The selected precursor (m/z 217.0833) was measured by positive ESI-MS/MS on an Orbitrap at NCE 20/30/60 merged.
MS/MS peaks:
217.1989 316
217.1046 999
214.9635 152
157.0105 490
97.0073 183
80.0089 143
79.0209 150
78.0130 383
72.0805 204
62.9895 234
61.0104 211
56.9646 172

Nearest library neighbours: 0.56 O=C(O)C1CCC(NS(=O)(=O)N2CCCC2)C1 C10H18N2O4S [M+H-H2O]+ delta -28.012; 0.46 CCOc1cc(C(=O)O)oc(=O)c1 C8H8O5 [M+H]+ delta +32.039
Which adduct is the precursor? [M+Na]+
Possible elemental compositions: C9H16F2S (0.0 ppm), C11H14O3 (-1.1 ppm), C6H15ClN4O (+3.3 ppm), C5H15N4O2P (+4.2 ppm)
Candidate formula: C11H14O3
Exam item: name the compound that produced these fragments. 5-[(E)-but-1-enyl]-4-methoxy-6-methylpyran-2-one
Proposed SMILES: CCC=Cc1c(OC)cc(=O)oc1C
